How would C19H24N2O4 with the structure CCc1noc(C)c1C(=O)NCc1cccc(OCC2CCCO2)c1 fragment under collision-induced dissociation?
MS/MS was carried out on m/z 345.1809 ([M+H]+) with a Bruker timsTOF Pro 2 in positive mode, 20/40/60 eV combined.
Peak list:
91.0543:30 107.0494:62 138.0554:33 145.0653:81 147.0807:35 173.0965:57 191.1075:100 345.1810:42
CCS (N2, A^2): 173.6
